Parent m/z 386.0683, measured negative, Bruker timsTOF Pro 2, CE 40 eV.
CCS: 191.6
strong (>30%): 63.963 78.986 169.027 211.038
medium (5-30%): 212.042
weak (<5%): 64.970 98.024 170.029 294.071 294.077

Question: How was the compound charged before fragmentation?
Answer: [M-H]-
Question: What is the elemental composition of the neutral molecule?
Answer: C17H16F3NO4S
Question: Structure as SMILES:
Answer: CC1(NC(=O)c2ccc(-c3cccc(C(F)(F)F)c3)o2)CCS(=O)(=O)C1
Question: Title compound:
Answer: N-(3-methyl-1,1-dioxo-1lambda6-thiolan-3-yl)-5-[3-(trifluoromethyl)phenyl]furan-2-carboxamide
